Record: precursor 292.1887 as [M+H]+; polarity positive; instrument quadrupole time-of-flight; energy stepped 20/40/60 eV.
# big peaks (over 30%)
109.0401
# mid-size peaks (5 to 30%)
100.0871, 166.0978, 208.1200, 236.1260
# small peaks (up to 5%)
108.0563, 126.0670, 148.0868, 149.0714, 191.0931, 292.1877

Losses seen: C4H8 (butene) to 236.1260. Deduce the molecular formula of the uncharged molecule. C13H21N7O. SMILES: Cc1cc(C(=O)NCC(C)c2nnn[nH]2)nn1C(C)(C)C.
